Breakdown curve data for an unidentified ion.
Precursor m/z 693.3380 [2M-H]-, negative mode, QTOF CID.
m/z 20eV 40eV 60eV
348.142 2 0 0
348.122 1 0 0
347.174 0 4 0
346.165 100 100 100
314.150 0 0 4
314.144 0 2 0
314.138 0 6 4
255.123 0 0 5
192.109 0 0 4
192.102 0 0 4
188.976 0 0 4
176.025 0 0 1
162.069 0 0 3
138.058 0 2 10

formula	C19H25NO5
smiles	COc1ccc(C2CCCN2C(=O)C2CCC(C(=O)O)C2)c(OC)c1
